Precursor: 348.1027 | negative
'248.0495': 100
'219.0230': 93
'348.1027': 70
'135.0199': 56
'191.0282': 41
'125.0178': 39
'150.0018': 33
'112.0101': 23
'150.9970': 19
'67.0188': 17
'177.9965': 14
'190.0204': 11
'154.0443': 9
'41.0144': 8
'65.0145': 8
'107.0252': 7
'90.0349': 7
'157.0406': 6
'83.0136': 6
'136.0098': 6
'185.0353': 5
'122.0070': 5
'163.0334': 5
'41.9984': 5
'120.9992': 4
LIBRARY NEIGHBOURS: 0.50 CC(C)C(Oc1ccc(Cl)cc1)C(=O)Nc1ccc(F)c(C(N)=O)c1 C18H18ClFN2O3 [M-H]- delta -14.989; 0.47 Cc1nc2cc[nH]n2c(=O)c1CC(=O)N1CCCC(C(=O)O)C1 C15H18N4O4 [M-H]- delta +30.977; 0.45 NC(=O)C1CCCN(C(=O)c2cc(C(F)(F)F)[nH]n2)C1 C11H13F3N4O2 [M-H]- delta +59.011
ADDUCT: [M-H]-
FORMULA: C16H19N3O4S
FRAGMENTS: 248.0495 C11H10N3O2S-, 219.0230 C10H7N2O2S-, 191.0282 C9H7N2OS-, 150.9970 C6H3N2OS-, 150.0018 C7H4NOS-, 125.0178 C5H5N2S-, 112.0101 C4H4N2S-, 67.0188 C4H3O-
RDBE: 9
SMILES: CC(C)(C)OC(=O)N1CCc2nc(NC(=O)c3ccoc3)sc2C1
INSTRUMENT: Orbitrap ID-X, MSn scans merged into one pseudo-MS2
COLLISION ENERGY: stepped or merged NCE 20/40/45/60
